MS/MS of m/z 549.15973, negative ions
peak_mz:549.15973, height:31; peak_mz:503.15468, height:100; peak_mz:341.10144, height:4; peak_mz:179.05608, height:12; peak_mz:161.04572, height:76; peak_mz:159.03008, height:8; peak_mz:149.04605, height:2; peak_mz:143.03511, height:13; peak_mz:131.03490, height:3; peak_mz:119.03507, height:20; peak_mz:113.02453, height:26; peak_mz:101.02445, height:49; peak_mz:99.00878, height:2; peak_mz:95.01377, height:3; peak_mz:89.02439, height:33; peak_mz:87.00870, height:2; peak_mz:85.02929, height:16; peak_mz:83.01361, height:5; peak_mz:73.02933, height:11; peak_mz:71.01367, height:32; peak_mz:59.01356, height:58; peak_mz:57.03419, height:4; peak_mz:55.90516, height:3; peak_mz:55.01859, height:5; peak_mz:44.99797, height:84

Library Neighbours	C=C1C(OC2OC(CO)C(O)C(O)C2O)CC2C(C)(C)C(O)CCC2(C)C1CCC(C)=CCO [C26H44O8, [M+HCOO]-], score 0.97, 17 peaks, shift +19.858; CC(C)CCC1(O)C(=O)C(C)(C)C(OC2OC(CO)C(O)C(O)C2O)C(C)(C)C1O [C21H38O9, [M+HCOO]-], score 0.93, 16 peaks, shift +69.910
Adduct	[M+HCOO]-
Formula	C25H28O11
Class	Phenylpropanoids and polyketides > 2-arylbenzofuran flavonoids
Np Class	Shikimates and Phenylpropanoids / Lignans / Neolignans
Smiles	COc1cc(C(O)CCOC2OC(CO)C(O)C(O)C2O)cc2cc(-c3ccc4c(c3)OCO4)oc12
Instrument	Orbitrap ID-X
Collision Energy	merged NCE 15/20/60
